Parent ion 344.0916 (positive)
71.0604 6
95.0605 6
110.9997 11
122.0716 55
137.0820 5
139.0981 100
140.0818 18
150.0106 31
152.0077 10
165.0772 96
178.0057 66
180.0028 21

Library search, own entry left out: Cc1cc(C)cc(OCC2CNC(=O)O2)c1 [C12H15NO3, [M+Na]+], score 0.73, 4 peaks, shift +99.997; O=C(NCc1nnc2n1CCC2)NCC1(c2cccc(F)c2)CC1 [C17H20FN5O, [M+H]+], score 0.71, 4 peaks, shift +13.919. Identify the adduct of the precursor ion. [M+H]+. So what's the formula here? C16H14ClN5O2. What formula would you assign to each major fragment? 178.0057 C9H5ClNO+, 165.0772 C7H9N4O+, 150.0106 C8H5ClN+, 139.0981 C6H11N4+, 137.0820 C6H9N4+, 122.0716 C6H8N3+, 110.9997 C6H4Cl+. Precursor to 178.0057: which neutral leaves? C7H10N4O. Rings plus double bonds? 12. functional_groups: amide; benzene ring; pyrimidine; aryl chloride. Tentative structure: CN(C)c1nccc(NC(=O)c2cc(-c3cccc(Cl)c3)no2)n1. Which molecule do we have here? 3-(3-chlorophenyl)-N-[2-(dimethylamino)pyrimidin-4-yl]-1,2-oxazole-5-carboxamide. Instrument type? Bruker timsTOF Pro 2. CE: 40 eV. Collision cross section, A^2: 189.3.
